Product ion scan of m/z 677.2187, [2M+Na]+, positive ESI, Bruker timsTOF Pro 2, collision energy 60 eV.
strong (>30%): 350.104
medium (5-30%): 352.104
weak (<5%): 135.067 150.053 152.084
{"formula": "C15H21NO5S", "fragments": "350.104 C15H21NNaO5S+; 152.084 C9H12O2+", "groups": "amide, sulfone, methoxy, benzene ring", "smiles": "COc1cc(C)c(S(=O)(=O)CC(=O)N(C)C2CC2)cc1OC"}
